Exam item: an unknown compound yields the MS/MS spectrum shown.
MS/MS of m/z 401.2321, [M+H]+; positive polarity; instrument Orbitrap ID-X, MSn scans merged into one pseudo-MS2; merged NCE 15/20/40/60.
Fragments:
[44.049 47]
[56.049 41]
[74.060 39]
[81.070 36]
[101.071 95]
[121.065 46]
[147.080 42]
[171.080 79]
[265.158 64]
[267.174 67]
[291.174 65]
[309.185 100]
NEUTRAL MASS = 400.2250
PRECURSOR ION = C24H33O5+
FORMULA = C24H32O5
CLASS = Lipids and lipid-like molecules > Steroids and steroid derivatives > Pregnane steroids
NAME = deprodone propionate
SMILES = CCC(=O)OC1(C(C)=O)CCC2C3CCC4=CC(=O)C=CC4(C)C3C(O)CC21C
